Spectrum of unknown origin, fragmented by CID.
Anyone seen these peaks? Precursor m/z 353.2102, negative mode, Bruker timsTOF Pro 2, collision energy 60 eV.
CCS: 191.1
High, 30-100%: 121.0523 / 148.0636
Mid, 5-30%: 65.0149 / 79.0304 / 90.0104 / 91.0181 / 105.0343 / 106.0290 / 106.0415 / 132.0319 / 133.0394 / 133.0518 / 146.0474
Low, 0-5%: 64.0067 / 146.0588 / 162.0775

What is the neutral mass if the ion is [M-H]-? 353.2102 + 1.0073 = 354.2175 Da.
Got 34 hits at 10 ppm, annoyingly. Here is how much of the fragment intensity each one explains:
C16H27FN6O2 -1.3 ppm, 100%
C19H26N6O +1.9 ppm, 100%
C18H30N2O5 +5.7 ppm, 100%
C18H30N2O5 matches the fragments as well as C19H26N6O; still, the formula is C19H26N6O (+1.9 ppm, RDBE 10).
Major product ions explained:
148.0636 C6H6N5-, loss of C13H19NO
146.0474 C6H4N5-, loss of C13H21NO
133.0518 C6H5N4-, loss of C13H20N2O
132.0319 C5H2N5-, loss of C14H23NO
121.0523 C5H5N4-, loss of C14H20N2O
106.0290 C6H4NO-, loss of C13H21N5
105.0343 C7H5O-, loss of C12H20N6
91.0181 C6H3O-, loss of C13H22N6
Portions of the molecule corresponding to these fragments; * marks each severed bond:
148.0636 *Nc1ncnc2c1cnn2C
146.0474 *Nc1ncnc2c1cnn2C
133.0518 *c1ncnc2c1cnn2C
132.0319 *Nc1ncnc2c1cnn2*
Compound: COc1cccc(NC(CNc2ncnc3c2cnn3C)C(C)(C)C)c1; Formula: C19H26N6O
